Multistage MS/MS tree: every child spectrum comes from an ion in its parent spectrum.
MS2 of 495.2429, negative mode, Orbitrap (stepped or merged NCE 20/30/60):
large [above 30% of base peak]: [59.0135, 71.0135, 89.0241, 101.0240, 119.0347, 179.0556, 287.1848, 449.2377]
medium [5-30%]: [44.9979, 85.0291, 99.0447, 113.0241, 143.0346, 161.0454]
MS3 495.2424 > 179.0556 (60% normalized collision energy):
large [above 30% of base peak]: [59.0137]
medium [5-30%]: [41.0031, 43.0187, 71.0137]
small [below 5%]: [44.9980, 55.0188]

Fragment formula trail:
C22H39O12- -(C16H28O6)-> C6H11O6-
ADDUCT	[M+HCOO]-
FORMULA	C21H38O10
CLASS	Lipids and lipid-like molecules > Prenol lipids > Terpene glycosides
NP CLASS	Terpenoids > Sesquiterpenoids > Eudesmane sesquiterpenoids
SMILES	CC(C)(O)C1CCC2(CO)C(O)CCC(C)(O)C2C1OC1OC(CO)C(O)C(O)C1O
NAME	Dictamnoside D
